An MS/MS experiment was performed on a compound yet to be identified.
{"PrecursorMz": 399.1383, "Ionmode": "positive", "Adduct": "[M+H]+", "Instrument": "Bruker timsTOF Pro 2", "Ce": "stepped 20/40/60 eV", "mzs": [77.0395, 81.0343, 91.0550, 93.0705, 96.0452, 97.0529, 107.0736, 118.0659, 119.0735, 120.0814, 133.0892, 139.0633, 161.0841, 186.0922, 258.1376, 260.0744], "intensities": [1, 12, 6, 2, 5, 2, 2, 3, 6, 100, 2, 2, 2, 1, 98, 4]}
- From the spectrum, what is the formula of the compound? C21H22N2O4S
- Which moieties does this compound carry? amide, aniline nitrogen, sulfonamide, benzene ring, furan
- Give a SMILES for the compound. S(=O)(=O)(c1ccccc1)N(CCC(=O)NCc1ccco1)c1ccc(C)cc1
